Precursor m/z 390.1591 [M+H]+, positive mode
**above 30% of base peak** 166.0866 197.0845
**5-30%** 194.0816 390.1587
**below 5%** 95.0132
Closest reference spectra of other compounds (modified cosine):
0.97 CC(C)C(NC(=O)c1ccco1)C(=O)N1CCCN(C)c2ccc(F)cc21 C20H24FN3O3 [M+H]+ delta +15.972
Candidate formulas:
C14H26ClF2N3O5 (-2.8 ppm), C20H24ClN3O3 (+3.1 ppm), C12H28ClN5O5S (+4.8 ppm), C13H21ClFN9O2 (+7.1 ppm), C12H29FN5O2PS2 (+8.7 ppm); 104 CHNOPSFCl formulas within 10 ppm
Top-ranked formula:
C20H24ClN3O3
Which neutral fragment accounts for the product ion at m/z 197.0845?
C10H11NO3
In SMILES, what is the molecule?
CC(C)C(NC(=O)c1ccco1)C(=O)N1CCCN(C)c2ccc(Cl)cc21
Which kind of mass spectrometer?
Bruker timsTOF Pro 2
Collision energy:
20 eV
CCS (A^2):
189.8
